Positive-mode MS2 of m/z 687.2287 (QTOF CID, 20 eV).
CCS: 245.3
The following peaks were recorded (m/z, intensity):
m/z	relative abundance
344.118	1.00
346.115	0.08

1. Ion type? [2M+H]+
2. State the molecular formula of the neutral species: C16H17N5O2S
3. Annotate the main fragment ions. 344.118 C16H18N5O2S+
4. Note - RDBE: 11
